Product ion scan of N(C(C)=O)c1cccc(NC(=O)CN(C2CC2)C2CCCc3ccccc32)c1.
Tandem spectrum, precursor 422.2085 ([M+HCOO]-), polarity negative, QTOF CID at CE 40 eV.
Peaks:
107.061 15 C6H7N2-
149.073 100 C8H9N2O-
175.051 15 C9H7N2O2-
189.067 19 C10H9N2O2-
216.078 9 C11H10N3O2-
218.093 3 C11H12N3O2-
244.108 2 C13H14N3O2-
246.125 16 C13H16N3O2-
376.203 46 C23H26N3O2-
377.212 4 C23H27N3O2-
CCS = 204.8
